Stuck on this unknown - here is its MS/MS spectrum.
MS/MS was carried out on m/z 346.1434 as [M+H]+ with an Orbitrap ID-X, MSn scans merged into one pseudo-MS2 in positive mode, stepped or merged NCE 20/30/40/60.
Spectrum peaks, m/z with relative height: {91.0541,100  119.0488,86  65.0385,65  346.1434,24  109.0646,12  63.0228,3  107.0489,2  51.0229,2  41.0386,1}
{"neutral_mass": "345.1365", "precursor_ion": "C22H20NO3+", "fragments": "119.0488 C8H7O+; 109.0646 C7H9O+; 91.0541 C7H7+; 65.0385 C5H5+; 63.0228 C5H3+", "formula": "C22H19NO3", "rdbe": "14", "groups": "ester, amide, benzene ring", "smiles": "Cc1ccccc1C(=O)Nc1ccc(OC(=O)c2ccccc2C)cc1"}
